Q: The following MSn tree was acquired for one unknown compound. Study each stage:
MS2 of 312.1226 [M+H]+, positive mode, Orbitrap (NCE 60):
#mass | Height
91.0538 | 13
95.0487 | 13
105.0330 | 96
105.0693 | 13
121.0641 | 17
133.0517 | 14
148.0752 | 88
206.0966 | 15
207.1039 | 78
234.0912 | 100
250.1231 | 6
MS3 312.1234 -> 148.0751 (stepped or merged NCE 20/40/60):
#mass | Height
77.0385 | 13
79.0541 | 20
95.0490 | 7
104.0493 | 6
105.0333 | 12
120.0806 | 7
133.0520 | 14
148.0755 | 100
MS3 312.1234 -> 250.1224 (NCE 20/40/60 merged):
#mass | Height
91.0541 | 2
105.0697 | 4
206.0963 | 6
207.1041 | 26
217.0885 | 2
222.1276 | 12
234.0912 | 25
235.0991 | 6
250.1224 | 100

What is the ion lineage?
C18H18NO4+ -(C9H8O3)-> C9H10NO+
C18H18NO4+ -(CH2O3)-> C17H16NO+
formula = C18H17NO4
smiles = COC(=O)C(O)(c1ccccc1)C1C(=O)N(C)c2ccccc21
